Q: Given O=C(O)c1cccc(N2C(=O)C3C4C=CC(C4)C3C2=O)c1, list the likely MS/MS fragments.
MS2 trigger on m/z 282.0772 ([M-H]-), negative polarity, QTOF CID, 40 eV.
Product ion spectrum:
m/z: 96.010; 162.056; 172.040
Relative: 100; 82; 16
